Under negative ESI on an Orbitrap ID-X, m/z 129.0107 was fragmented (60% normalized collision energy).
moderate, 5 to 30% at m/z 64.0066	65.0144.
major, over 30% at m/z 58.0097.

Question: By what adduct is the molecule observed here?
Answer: [M-H]-
Question: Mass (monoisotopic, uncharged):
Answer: 130.0179
Question: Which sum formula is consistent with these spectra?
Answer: C4H3FN2O2
Question: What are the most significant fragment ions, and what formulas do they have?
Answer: 65.0144 C3HN2-, 64.0066 C3N2-
Question: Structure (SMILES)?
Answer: O=C(O)c1[nH]ncc1F
